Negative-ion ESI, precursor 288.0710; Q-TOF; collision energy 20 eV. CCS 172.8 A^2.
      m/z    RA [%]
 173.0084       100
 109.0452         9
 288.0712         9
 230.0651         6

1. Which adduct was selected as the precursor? [M-H]-
2. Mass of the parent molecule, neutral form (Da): 289.0784
3. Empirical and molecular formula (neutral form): C12H16FNO4S
4. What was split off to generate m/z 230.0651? C2H2O2
5. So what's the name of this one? 2-(N-propyl-4-fluoro-2-methylbenzenesulfonamido)acetic acid
6. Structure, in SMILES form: CCCN(CC(=O)O)S(=O)(=O)c1ccc(F)cc1C
